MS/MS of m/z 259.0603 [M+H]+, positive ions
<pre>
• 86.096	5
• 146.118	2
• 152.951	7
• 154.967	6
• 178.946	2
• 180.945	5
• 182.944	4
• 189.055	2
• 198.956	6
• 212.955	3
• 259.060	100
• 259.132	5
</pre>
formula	C14H10O5
instrument	Orbitrap ID-X
collision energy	NCE 20%
